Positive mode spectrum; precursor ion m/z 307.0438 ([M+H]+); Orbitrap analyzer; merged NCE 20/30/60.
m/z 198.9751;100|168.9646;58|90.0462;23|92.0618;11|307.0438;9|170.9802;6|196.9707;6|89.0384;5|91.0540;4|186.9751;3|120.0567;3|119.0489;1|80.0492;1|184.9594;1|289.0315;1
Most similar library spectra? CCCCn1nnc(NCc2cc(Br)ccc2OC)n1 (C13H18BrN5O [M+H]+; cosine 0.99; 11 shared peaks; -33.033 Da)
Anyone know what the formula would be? C14H15BrN2O
Marker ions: 91.0540 = benzyl/tropylium
What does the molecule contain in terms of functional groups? methoxy, secondary amine, benzene ring, pyridine, aryl bromide
Candidate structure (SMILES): c1(CNCc2ccncc2)cc(Br)ccc1OC
